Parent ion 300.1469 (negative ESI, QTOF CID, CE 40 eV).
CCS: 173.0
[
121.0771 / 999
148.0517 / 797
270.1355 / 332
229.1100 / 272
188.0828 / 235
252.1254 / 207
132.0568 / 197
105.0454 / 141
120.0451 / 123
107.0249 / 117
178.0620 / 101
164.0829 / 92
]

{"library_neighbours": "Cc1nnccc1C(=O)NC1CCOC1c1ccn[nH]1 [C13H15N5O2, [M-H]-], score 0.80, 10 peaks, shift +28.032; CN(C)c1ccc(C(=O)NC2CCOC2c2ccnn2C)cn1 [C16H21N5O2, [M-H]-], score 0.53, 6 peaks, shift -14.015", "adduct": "[M-H]-", "neutral_mass": "301.1539", "candidate_formulas": "C15H19N5O2 (+1.0 ppm), C10H20ClN9 (+3.8 ppm), C14H23NO6 (+5.4 ppm); 23 CHNOPSFCl formulas within 10 ppm", "formula": "C15H19N5O2", "groups": "amide, pyrazole", "smiles": "CCc1nnc(C)cc1C(=O)NC1CCOC1c1ccn[nH]1"}
